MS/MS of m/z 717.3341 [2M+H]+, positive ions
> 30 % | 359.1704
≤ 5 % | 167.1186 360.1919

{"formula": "C18H22N4O4", "smiles": "CNC(=O)C12CCOCC1CN(C(=O)Cn1c(=O)[nH]c3ccccc31)C2", "instrument": "Bruker timsTOF Pro 2", "collision_energy": "20 eV", "ccs": "268.4"}
